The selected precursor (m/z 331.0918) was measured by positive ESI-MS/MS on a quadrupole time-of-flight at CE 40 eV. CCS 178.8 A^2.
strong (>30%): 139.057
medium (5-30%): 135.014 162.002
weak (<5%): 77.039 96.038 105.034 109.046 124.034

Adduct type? [M+H]+
Which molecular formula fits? C17H15FN2O2S
Fragment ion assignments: 135.014 C7H5NS+, 77.039 C6H5+
Hallmark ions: 77.039 = phenyl
Functional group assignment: amide, methoxy, benzene ring, thiazole, aryl fluoride
Tentative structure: s1cnc2ccc(C(=O)N(C)Cc3ccc(OC)c(F)c3)cc12
